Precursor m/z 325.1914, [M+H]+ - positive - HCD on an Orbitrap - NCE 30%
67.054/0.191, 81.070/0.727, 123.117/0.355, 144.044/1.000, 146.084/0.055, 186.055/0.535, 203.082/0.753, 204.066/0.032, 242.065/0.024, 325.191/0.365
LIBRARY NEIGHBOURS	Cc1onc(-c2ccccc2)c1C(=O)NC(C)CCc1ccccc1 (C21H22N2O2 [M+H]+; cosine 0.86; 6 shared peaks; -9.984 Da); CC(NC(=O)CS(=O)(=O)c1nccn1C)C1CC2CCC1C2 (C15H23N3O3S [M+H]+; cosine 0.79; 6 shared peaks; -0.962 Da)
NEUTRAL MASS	324.1838
CANDIDATE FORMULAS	C11H26FN6O2P (+0.7 ppm), C20H24N2O2 (+1.1 ppm), C17H28ClF3 (+3.0 ppm); 14 CHNOPSFCl formulas within 5 ppm
FORMULA	C20H24N2O2
SMILES	Cc1onc(-c2ccccc2)c1C(=O)NC(C)C1CC2CCC1C2
